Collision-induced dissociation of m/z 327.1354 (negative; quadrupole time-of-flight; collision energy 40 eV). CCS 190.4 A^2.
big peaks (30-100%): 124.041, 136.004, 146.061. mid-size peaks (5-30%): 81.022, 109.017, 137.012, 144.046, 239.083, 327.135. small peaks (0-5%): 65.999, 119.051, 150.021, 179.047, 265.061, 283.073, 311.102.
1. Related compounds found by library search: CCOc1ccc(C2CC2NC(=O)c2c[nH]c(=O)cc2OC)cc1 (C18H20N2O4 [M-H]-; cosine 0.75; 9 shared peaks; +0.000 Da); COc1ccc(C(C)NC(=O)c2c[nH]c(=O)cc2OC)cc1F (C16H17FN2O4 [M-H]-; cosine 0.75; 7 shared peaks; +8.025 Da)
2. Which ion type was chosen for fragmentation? [M-H]-
3. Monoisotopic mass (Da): 328.1423
4. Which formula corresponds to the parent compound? C18H20N2O4
5. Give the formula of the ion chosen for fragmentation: C18H19N2O4-
6. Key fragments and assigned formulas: 146.061 C9H8NO-, 137.012 C6H3NO3-, 136.004 C6H2NO3-, 124.041 C6H6NO2-, 109.017 C5H3NO2-
7. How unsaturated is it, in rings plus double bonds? 10
8. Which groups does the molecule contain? amide, methoxy, benzene ring, pyridine
9. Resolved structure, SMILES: CCOc1ccc2c(c1)CCN(C(=O)c1c[nH]c(=O)cc1OC)C2
